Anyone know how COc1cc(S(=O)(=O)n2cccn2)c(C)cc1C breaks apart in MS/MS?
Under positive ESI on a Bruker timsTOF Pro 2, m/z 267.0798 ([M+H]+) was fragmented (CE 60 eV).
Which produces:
**intense** 77.0393 [C6H5+]; 91.0547 [C7H7+]
**moderate** 79.0549; 103.0551 [C8H7+]; 105.0698 [C8H9+]
**faint** 119.0507 [C8H7O+]; 120.0575 [C8H8O+]; 135.0811 [C9H11O+]
